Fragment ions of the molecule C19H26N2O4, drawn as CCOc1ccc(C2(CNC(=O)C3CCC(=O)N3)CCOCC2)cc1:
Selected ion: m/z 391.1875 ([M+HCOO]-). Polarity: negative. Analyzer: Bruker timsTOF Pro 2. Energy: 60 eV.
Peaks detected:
82.0301 <5>
109.0402 <6>
111.0321 <3>
118.0410 <9>
127.0514 <5>
130.0432 <4>
133.0643 <5>
139.0518 <3>
145.0657 <100>
146.0732 <25>
175.0775 <25>
176.0840 <47>
Collision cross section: 190.3
